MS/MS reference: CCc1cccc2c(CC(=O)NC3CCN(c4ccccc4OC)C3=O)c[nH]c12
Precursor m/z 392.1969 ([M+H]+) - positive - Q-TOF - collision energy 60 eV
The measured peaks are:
major [30-100%]:
136.0759 [C8H10NO+] 143.0733 [C10H9N+] 158.0968 [C11H12N+]
moderate [5-30%]:
120.0446 [C7H6NO+] 121.0524 [C7H7NO+] 130.0655 [C9H8N+] 142.0653 [C10H8N+]
minor [0-5%]:
156.0813 [C11H10N+]
Ion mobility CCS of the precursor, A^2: 198.7
